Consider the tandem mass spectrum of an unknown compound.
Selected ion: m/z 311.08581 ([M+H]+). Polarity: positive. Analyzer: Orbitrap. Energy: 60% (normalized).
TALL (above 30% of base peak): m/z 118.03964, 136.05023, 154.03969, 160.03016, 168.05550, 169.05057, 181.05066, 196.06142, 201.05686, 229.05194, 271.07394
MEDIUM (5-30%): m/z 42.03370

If [M+H]+ is correct, the neutral compound is 311.08581 - 1.0073 = 310.0785 Da.
Only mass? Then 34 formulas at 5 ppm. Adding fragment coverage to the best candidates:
C12H9F3N6O -1.5 ppm, 95%
C15H8F2N6 +2.2 ppm, 85%
C8H16FN6O2PS +2.7 ppm, 95%
Coverage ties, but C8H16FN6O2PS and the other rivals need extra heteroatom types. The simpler C12H9F3N6O is right (-1.5 ppm; RDBE 10).
Observed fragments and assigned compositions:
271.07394 C12H8FN6O+, loss of F2H2
118.03964 C6H4N3+, loss of C6H6F3N3O
With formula C12H9F3N6O, the structure that explains the spectrum is c1(NC(=O)c2ccc3nncn3c2)cn(C)nc1C(F)(F)F.
